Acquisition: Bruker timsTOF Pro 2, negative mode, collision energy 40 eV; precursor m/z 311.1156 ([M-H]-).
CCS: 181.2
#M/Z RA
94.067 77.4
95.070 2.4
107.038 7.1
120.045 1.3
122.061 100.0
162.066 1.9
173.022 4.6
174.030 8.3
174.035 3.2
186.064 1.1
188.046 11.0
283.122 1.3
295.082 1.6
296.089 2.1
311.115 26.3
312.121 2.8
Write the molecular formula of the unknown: C16H16N4O3. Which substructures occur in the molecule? amide; pyridine; furan; pyrazole. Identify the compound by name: 6-ethyl-N-[3-(furan-2-yl)-1-methyl-1H-pyrazol-5-yl]-2-oxo-1,2-dihydropyridine-4-carboxamide. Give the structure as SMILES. CCc1cc(C(=O)Nc2cc(-c3ccco3)nn2C)cc(=O)[nH]1.
